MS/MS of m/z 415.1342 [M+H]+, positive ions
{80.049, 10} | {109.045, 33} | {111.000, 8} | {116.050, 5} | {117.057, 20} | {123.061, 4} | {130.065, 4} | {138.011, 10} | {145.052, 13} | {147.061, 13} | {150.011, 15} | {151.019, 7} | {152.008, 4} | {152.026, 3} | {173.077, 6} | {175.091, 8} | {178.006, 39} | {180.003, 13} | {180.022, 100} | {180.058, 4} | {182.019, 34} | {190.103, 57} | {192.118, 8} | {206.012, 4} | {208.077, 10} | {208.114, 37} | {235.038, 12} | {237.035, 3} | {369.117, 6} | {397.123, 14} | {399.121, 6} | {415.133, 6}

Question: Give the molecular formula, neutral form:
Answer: C21H20ClFN4O2
Question: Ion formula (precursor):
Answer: C21H21ClFN4O2+
Question: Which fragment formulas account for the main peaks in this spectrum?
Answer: 397.123 C21H19ClFN4O+; 235.038 C10H8ClN4O+; 208.114 C12H15FNO+; 208.077 C11H11FNO2+; 190.103 C12H13FN+; 147.061 C10H8F+; 109.045 C7H6F+; 80.049 C5H6N+
Question: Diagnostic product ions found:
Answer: 109.045 = fluorobenzyl
Question: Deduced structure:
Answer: O=C(c1cn(-c2ccc(Cl)cc2)nn1)N1CCC(O)(Cc2cccc(F)c2)CC1
Question: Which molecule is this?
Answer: 1-[1-(4-chlorophenyl)-1H-1,2,3-triazole-4-carbonyl]-4-[(3-fluorophenyl)methyl]piperidin-4-ol
Question: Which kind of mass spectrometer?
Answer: Bruker timsTOF Pro 2
Question: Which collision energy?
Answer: 20/40/60 eV combined
Question: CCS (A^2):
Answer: 204.3
